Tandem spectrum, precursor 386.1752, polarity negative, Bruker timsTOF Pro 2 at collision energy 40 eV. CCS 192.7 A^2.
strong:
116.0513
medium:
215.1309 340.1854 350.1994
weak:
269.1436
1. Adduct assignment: [M+Cl]-
2. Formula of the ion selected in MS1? C20H25ClN5O-
3. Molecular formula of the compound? C20H25N5O
4. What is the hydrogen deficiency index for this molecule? 11
5. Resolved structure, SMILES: CN1CCCC(CNC(=O)Cc2ccc(C#N)cc2)C1c1cncn1C
6. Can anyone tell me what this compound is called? 2-(4-cyanophenyl)-N-{[(2R,3S)-1-methyl-2-(1-methyl-1H-imidazol-5-yl)piperidin-3-yl]methyl}acetamide
